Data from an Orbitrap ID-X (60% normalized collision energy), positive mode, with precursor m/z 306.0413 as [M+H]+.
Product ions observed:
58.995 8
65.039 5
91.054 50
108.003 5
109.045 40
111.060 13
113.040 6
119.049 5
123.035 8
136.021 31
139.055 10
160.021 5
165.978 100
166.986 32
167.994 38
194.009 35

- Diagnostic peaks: 109.045 = fluorobenzyl
- Give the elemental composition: C15H12FNOS2
- Double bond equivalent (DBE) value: 10
- Which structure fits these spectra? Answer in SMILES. Fc1ccccc1OCCSc1nc2ccccc2s1
